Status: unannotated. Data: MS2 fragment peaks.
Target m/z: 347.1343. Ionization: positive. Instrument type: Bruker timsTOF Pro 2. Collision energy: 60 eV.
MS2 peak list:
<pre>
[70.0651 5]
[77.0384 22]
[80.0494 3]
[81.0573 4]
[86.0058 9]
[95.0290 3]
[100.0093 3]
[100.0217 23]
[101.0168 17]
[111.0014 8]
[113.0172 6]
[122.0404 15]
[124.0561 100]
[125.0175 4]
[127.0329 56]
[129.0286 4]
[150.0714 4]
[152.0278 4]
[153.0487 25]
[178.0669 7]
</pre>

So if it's [M+H]+, the molecule itself is 347.1343 - 1.0073 = 346.1270 Da.
Taking C17H19FN4OS from the 76 candidates at 10 ppm (+1.9 ppm error, RDBE 10).
Which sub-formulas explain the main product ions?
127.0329 C5H7N2S+, loss of C12H13FN2O
124.0561 C7H7FN+, loss of C10H13N3OS
122.0404 C7H5FN+, loss of C10H15N3OS
101.0168 C3H5N2S+, loss of C14H15FN2O
77.0384 C6H5+, loss of C11H15FN4OS; phenyl
Note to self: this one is O=C1C(N2CCN(c3nccs3)CC2)CCN1c1ccccc1F, C17H19FN4OS.
